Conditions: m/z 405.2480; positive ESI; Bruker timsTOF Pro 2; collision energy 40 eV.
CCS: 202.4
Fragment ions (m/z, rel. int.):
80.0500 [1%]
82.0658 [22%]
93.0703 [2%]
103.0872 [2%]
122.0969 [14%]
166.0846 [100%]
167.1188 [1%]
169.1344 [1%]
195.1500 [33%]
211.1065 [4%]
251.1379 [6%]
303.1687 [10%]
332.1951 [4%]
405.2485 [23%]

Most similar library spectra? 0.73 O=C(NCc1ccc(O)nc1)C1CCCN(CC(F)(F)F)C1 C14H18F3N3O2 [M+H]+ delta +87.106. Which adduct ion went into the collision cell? [M+H]+. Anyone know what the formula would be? C19H31F3N4O2. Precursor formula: C19H32F3N4O2+. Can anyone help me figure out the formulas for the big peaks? 303.1687 C15H22F3N2O+; 251.1379 C11H18F3N2O+; 166.0846 C7H11F3N+; 122.0969 C8H12N+; 82.0658 C5H8N+. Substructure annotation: amide; tertiary amine; piperidine; pyrrolidine; trifluoromethyl. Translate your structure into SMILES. CN(C)C(=O)CN1C2CCC1CC(NC(=O)CN1CCC(C(F)(F)F)CC1)C2.
